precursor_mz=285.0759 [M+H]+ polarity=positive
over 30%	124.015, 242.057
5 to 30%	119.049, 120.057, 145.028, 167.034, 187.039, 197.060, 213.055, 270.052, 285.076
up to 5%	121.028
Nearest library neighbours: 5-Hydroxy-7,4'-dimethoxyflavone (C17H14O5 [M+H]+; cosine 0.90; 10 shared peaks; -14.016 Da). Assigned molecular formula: C16H12O5. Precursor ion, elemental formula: C16H13O5+. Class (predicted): O-methylated flavonoids. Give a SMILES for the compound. COc1cc(O)c2c(=O)cc(-c3ccc(O)cc3)oc2c1. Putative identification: Genkwanin. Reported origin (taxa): Salvia rosmarinus, Daphne genkwa and others. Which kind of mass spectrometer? Orbitrap ID-X. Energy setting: 60% (normalized).
